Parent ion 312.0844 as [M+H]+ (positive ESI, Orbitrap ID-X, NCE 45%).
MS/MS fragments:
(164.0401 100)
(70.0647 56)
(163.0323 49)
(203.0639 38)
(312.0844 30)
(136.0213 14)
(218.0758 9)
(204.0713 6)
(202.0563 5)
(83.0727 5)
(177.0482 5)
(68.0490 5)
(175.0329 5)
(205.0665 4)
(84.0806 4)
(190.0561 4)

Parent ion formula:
C13H18N3O2S2+
What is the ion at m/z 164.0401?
C8H8N2S+
Chemical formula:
C13H17N3O2S2
Elucidated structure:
CN(C1CCN(c2nc3ccccc3s2)C1)S(C)(=O)=O
